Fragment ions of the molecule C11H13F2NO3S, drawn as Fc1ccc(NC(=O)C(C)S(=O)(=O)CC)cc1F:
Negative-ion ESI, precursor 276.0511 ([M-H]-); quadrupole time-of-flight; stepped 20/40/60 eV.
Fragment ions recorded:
63.9628 | 23 O2S- / 93.0017 | 100 C2H5O2S- / 121.0328 | 41 C4H9O2S- / 128.0320 | 8 C6H4F2N- / 154.0108 | 4 C7H2F2NO- / 276.0512 | 22 C11H12F2NO3S-
Collision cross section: 155.7
